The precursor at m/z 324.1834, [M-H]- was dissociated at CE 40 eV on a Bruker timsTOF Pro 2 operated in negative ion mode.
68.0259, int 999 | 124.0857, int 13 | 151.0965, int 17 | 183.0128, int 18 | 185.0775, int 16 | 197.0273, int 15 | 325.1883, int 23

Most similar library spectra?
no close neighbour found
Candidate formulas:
C18H23N5O (+1.3 ppm), C14H31NO5S (-5.0 ppm), C13H23F4N5 (+5.3 ppm), C12H28ClN5O3 (+8.0 ppm), C16H33Cl2NO (-10.0 ppm); 22 CHNOPSFCl formulas within 10 ppm
Formula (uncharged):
C18H23N5O
Major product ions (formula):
68.0259 C2H2N3-
Structure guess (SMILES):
O=C(NCc1ccc(C2CC2)cc1)N1CCCC(n2cncn2)C1
Compound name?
N-[(4-cyclopropylphenyl)methyl]-3-(1H-1,2,4-triazol-1-yl)piperidine-1-carboxamide
